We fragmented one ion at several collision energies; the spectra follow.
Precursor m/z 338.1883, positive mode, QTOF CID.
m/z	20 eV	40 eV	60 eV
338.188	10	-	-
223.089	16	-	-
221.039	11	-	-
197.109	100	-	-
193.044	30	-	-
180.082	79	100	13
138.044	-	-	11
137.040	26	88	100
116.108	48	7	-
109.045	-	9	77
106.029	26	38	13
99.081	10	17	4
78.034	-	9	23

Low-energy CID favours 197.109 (C10H14FN2O+), whereas high-energy CID favours 137.040 (C8H6FO+).
Adduct	[M+H]+
Fragments	223.089 C11H12FN2O2+; 197.109 C10H14FN2O+; 180.082 C10H11FNO+; 137.040 C8H6FO+; 116.108 C6H14NO+; 109.045 C7H6F+; 106.029 C6H4NO+; 99.081 C6H11O+
Formula	C17H24FN3O3
Name	3-fluoro-4-methyl-N-[2-({[1-(oxolan-2-yl)ethyl]carbamoyl}amino)ethyl]benzamide
Smiles	Cc1ccc(C(=O)NCCNC(=O)NC(C)C2CCCO2)cc1F
